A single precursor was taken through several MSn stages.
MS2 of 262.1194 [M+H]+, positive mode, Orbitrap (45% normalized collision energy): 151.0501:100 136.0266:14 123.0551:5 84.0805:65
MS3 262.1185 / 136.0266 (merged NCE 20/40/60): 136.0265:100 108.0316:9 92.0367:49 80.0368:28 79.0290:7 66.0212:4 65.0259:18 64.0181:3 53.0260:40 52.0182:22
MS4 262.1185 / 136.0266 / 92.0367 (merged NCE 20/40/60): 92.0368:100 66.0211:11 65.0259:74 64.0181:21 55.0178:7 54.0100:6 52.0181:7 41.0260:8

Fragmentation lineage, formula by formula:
C13H16N3O3+, minus C7H12NO gives C6H4N2O2+, minus CO2 gives C5H4N2+
Best-fit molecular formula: C13H15N3O3
Canonical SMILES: COc1ncccc1N1C(=O)N2CCCC2(C)C1=O
